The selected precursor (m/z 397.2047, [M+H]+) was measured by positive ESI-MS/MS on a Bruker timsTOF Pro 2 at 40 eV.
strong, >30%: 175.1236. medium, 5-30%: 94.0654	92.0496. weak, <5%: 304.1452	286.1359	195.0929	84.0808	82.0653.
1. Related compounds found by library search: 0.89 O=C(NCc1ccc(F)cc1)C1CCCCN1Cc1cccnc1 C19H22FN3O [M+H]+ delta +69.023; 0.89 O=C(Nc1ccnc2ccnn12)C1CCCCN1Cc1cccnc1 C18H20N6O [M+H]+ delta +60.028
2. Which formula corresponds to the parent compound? C22H25FN4O2
3. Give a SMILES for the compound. O=C(Nc1ccc(F)c(N2CCCC2=O)c1)C1CCCCN1Cc1cccnc1
